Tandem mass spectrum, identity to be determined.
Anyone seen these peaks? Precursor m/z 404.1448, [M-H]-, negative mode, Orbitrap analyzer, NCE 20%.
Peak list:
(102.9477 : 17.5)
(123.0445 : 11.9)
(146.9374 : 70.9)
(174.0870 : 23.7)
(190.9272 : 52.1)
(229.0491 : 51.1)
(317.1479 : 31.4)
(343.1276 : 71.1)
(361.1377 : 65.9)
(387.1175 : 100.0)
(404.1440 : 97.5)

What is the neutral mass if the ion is [M-H]-? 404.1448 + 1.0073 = 405.1521 Da.
Q: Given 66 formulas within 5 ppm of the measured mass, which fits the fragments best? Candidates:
C14H23F4N3O6 -0.5 ppm, 61%
C11H26F2N7O3PS -0.7 ppm, 72%
C13H24FN9OS2 -2.1 ppm, 65%
C11H27N5O9S -2.2 ppm, 69%
C19H23N3O7 -3.8 ppm, 72%
Candidate C19H23N3O7 preferred (-3.8 ppm, RDBE 10); candidates such as C11H26F2N7O3PS achieve the same coverage only with more heteroatom kinds.
Main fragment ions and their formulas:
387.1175 C19H19N2O7-, loss of ammonia (H3N)
361.1377 C18H21N2O6-, loss of isocyanic acid (CHNO)
343.1276 C18H19N2O5-, loss of CH3NO2
317.1479 C17H21N2O4-, loss of C2HNO3
229.0491 C13H9O4-, loss of C6H13N3O3
174.0870 C6H12N3O3-, loss of C13H10O4
Each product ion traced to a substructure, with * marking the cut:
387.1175 *C(=O)NCCCC(NC(=O)Cc1c(C)c2c(O)cc(C)cc2oc1=O)C(=O)O
361.1377 *NCCCC(NC(=O)Cc1c(C)c2c(O)cc(C)cc2oc1=O)C(=O)O
317.1479 *NCCCC(*)NC(=O)Cc1c(C)c2c(O)cc(C)cc2oc1=O
229.0491 *C(=O)Cc1c(C)c2c(O)cc(C)cc2oc1=O
Structural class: Organic acids and derivatives > Carboxylic acids and derivatives > Amino acids, peptides, and analogues
The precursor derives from EiM07-28518 (C19H23N3O7), SMILES Cc1cc(O)c2c(C)c(CC(=O)NC(CCCNC(N)=O)C(=O)O)c(=O)oc2c1.
